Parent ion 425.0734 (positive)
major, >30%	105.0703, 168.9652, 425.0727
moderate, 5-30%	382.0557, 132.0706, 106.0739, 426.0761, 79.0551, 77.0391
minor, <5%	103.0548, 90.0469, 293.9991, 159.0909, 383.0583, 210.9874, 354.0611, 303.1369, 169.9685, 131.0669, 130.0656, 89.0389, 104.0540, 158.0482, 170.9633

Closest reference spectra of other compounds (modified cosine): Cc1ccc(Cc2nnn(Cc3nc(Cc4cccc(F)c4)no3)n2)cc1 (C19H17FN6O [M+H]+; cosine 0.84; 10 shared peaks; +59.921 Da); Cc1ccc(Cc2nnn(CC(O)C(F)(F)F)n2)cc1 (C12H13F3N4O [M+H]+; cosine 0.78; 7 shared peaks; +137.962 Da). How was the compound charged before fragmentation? [M+H]+. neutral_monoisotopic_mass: 424.0647. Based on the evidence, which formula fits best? C19H17BrN6O. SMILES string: Cc1ccc(Cc2nnn(Cc3nc(Cc4cccc(Br)c4)no3)n2)cc1. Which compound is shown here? 2-({3-[(3-bromophenyl)methyl]-1,2,4-oxadiazol-5-yl}methyl)-5-[(4-methylphenyl)methyl]-2H-1,2,3,4-tetrazole. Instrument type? Bruker timsTOF Pro 2. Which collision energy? 20/40/60 eV combined.
